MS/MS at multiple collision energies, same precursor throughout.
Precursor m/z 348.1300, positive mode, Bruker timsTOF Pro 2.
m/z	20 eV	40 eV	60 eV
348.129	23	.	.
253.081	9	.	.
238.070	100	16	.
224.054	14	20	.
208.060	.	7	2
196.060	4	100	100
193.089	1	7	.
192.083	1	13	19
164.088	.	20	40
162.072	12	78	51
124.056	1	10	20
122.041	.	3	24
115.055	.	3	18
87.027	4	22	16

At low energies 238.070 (C12H13FNOS+) dominates the spectrum; 196.060 (C10H11FNS+) does so at high energies.
{"adduct": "[M+H]+", "fragments": "238.070 C12H13FNOS+; 224.054 C11H11FNOS+; 196.060 C10H11FNS+; 192.083 C11H11FNO+; 164.088 C10H11FN+; 162.072 C10H9FN+; 124.056 C7H7FN+; 122.041 C7H5FN+", "formula": "C16H18FN5OS", "smiles": "O=C1C(SCc2nnnn2C2CC2)CCCN1c1cccc(F)c1"}
